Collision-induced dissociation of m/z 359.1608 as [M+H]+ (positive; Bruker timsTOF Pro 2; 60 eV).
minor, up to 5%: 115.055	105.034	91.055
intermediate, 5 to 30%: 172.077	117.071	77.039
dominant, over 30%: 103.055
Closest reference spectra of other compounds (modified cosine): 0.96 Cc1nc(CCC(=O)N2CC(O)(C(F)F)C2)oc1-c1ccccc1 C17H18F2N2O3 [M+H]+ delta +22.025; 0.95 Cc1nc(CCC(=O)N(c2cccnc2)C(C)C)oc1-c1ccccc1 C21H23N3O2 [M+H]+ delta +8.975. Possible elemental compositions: C25H20F2 (+0.6 ppm), C19H22N2O5 (+1.8 ppm), C14H23ClF4N4 (-3.4 ppm), C15H32FO2PS2 (-8.4 ppm), C23H22N2S (+8.8 ppm); 76 CHNOPSFCl formulas within 10 ppm. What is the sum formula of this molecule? C19H22N2O5. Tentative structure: Cc1nc(CCC(=O)N2CCOC(CC(=O)O)C2)oc1-c1ccccc1.
